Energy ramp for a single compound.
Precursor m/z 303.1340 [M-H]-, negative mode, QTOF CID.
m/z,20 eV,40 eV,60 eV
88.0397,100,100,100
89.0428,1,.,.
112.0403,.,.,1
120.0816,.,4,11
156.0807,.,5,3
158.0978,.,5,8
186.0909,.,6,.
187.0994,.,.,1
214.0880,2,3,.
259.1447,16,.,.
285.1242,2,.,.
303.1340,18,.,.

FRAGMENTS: 259.1447 C15H19N2O2-, 120.0816 C8H10N-, 88.0397 C3H6NO2-
FORMULA: C16H20N2O4
SMILES: OC(=O)CN(C)C(=O)C1CCN(c2ccc(C)c(C)c2)C1=O
